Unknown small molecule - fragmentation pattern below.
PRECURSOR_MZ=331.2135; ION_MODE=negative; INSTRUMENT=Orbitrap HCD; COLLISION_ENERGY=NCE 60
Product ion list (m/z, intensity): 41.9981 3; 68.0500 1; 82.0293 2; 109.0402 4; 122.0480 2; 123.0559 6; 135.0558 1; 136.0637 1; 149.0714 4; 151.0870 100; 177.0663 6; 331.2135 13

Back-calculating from [M-H]-, 331.2135 + 1.0073 yields a neutral mass of 332.2208 Da.
My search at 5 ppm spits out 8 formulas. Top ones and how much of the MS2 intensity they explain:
C13H29ClN8 +1.2 ppm, 1%
C18H28N4O2 -1.4 ppm, 100%
C11H25FN10O +3.3 ppm, 95%
C11H28N10S -3.4 ppm, 1%
C15H29FN4O3 -4.8 ppm, 91%
Most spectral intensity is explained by C18H28N4O2; it sits at -1.4 ppm with RDBE 7.
Diagnostic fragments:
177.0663 C9H9N2O2-, loss of C9H18N2
151.0870 C8H11N2O-, loss of C10H16N2O
149.0714 C8H9N2O-, loss of C10H18N2O
109.0402 C5H5N2O-, loss of C13H22N2O
41.9981 CNO-, loss of C17H27N3O; cyanate
Record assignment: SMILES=C12CCCC(CC(N)C1)C2NC(=O)c1c(C)nc(C(C)C)[nH]c1=O; formula=C18H28N4O2
Stereochemical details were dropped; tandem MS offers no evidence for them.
